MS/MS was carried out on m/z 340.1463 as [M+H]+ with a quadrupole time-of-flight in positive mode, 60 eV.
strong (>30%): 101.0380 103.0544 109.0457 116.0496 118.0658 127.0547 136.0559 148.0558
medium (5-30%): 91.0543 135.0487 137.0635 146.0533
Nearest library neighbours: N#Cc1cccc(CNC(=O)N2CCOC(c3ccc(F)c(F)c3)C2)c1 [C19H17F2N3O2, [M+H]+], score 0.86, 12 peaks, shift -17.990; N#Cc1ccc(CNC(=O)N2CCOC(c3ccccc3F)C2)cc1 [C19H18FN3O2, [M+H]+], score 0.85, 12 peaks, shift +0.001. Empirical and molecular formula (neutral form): C19H18FN3O2. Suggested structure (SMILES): N#Cc1cccc(CNC(=O)N2CCOC(c3cccc(F)c3)C2)c1.
